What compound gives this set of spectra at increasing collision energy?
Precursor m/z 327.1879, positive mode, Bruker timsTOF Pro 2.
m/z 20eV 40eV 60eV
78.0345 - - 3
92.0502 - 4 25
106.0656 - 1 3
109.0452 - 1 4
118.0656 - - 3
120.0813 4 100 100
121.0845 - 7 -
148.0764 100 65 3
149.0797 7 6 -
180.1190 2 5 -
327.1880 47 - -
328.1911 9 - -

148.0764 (C9H10NO+) rules the low-energy spectrum, and 120.0813 (C8H10N+) rules the high-energy one.
1. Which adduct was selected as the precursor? [M+H]+
2. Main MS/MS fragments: 148.0764 C9H10NO+; 120.0813 C8H10N+
3. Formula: C20H23FN2O
4. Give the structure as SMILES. O=C(CCCc1ccccn1)N1CCCC1Cc1cccc(F)c1
5. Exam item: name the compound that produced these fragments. 1-{2-[(3-fluorophenyl)methyl]pyrrolidin-1-yl}-4-(pyridin-2-yl)butan-1-one
